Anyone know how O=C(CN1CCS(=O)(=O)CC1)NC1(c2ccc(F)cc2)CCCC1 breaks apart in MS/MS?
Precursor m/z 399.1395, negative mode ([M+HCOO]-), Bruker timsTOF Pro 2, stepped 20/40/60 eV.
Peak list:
| m/z | rel. int. |
|---|---|
| 78.986 | 3 |
| 95.030 | 3 |
| 139.088 | 5 |
| 235.126 | 44 |
| 247.124 | 3 |
| 261.141 | 24 |
| 289.172 | 12 |
| 353.135 | 100 |
Collision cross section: 188.9
